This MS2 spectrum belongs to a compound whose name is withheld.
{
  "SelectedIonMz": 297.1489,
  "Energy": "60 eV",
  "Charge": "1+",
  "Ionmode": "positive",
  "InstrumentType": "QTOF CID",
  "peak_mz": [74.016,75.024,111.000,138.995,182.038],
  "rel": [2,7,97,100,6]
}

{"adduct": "[M+H]+", "neutral_mass": "296.1404", "fragments": "182.038 C9H9ClNO+; 138.995 C7H4ClO+; 111.000 C6H4Cl+; 75.024 C6H3+", "formula": "C14H21ClN4O", "smiles": "CCNC(=NCCNC(=O)c1ccc(Cl)cc1)NCC", "name": "N-(2-{[bis(ethylamino)methylidene]amino}ethyl)-4-chlorobenzamide"}
